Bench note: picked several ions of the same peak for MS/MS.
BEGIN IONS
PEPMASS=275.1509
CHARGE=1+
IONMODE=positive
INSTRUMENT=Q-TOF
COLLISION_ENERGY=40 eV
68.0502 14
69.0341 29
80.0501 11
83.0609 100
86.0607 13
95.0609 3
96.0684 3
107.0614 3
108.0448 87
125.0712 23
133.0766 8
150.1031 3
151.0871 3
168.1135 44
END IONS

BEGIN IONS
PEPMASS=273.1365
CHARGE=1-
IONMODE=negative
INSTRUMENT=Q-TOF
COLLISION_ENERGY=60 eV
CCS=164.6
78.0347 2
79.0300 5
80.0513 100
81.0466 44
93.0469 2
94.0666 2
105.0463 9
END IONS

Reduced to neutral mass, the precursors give 274.1436 from 275.1509 as [M+H]+, 274.1438 from 273.1365 as [M-H]-.
Q: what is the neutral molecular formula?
C14H18N4O2
Peak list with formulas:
from the [M+H]+ precursor, 168.1135 C8H14N3O+; 125.0712 C6H9N2O+; 108.0448 C6H6NO+; 83.0609 C4H7N2+; 69.0341 C4H5O+
Top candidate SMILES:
Cc1cnn(C2C(O)CC2NC(=O)c2[nH]ccc2C)c1
Structure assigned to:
N-[(1S,2R,3R)-3-hydroxy-2-(4-methyl-1H-pyrazol-1-yl)cyclobutyl]-3-methyl-1H-pyrrole-2-carboxamide
